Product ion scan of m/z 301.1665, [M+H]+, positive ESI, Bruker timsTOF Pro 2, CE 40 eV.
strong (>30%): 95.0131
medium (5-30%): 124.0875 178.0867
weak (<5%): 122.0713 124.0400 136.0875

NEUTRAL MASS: 300.1586
PRECURSOR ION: C16H21N4O2+
FRAGMENTS: 178.0867 C10H12NO2+, 124.0875 C6H10N3+, 124.0400 C6H6NO2+, 95.0131 C5H3O2+
FORMULA: C16H20N4O2
RDBE: 9
GROUPS: amide; aniline nitrogen; piperidine; furan
SMILES: Cc1ccc(N(C)C2CCN(C(=O)c3ccoc3)CC2)nn1
